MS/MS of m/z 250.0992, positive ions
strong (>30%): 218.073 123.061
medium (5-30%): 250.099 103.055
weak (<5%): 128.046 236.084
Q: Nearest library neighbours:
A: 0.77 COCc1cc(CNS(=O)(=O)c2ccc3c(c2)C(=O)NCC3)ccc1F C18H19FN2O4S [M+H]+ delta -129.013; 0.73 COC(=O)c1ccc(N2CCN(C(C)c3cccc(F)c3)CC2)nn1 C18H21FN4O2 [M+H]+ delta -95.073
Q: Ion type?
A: [M+H]+
Q: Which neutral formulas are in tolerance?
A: C12H12FN3O2 (+2.3 ppm), C9H13F2N3O3 (-2.3 ppm), C10H17FNO3P (-4.4 ppm), C12H15N3OS (-6.7 ppm), C7H15N5O3S (+9.5 ppm); 14 CHNOPSFCl formulas within 10 ppm
Q: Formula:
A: C12H12FN3O2
Q: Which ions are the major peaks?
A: 218.073 C11H9FN3O+, 128.046 C4H6N3O2+, 123.061 C8H8F+
Q: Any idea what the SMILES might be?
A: COC(=O)c1ncn(CCc2ccccc2F)n1
Q: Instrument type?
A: Bruker timsTOF Pro 2
Q: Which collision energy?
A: 20 eV
Q: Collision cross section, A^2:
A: 151.8
